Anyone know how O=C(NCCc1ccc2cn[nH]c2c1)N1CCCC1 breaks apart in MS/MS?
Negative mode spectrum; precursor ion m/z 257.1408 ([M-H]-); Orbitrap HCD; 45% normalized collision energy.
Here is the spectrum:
m/z 41.9981; intensity 1.00
m/z 130.0536; intensity 0.17
m/z 131.0613; intensity 0.74
m/z 143.0616; intensity 0.06
m/z 186.0675; intensity 0.81
m/z 257.1414; intensity 0.08
